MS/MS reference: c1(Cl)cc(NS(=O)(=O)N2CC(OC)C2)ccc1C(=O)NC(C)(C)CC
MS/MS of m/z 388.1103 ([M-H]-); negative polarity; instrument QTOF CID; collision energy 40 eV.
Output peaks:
tall, > 30 %: 238.088 / 239.095 / 388.110
medium, 5–30 %: 77.965 / 126.011 / 203.118 / 318.033 / 330.068
short, ≤ 5 %: 125.004 / 259.991 / 275.024
CCS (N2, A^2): 209.6
